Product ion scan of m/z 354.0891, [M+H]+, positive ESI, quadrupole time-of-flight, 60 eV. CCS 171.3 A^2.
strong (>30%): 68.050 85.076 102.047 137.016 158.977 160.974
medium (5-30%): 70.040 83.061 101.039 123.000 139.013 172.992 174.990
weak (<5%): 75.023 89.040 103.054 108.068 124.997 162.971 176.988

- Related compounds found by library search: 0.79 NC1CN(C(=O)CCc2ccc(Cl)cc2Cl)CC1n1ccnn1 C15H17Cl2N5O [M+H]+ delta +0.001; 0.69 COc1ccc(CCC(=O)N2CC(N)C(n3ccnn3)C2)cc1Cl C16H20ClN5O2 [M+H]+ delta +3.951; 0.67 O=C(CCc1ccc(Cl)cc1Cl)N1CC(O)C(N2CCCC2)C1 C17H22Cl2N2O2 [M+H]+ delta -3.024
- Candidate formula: C15H17Cl2N5O
- SMILES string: NC1CN(C(=O)CCc2ccc(Cl)c(Cl)c2)CC1n1ccnn1
- Putative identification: 1-[(3R,4S)-3-amino-4-(1H-1,2,3-triazol-1-yl)pyrrolidin-1-yl]-3-(3,4-dichlorophenyl)propan-1-one
